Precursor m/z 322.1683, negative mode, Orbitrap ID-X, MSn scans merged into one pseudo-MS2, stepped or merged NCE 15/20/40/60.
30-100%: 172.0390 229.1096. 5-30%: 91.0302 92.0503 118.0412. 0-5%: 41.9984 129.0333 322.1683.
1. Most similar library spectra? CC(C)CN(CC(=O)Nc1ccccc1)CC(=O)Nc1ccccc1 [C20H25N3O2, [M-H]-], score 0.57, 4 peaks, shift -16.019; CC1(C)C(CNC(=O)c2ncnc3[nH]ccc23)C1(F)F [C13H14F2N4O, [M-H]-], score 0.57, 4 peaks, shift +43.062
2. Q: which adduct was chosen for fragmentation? [M-H]-
3. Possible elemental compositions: C15H30FNOS2 (+0.9 ppm), C10H23ClFN9 (+2.1 ppm), C18H21N5O (+3.0 ppm), C14H26FNO6 (+3.6 ppm), C12H23F2N5O3 (-4.1 ppm); 11 CHNOPSFCl formulas within 5 ppm
4. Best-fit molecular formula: C18H21N5O
5. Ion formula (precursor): C18H20N5O-
6. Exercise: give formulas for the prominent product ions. 229.1096 C12H13N4O-, 172.0390 C8H4N4O-, 118.0412 C6H4N3-, 92.0503 C6H6N-, 41.9984 CNO-
7. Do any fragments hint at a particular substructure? 41.9984 = cyanate
8. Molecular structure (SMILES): N(C(=O)Nc1ccccc1)C(CC(C)C)c1nnc2ccccn12
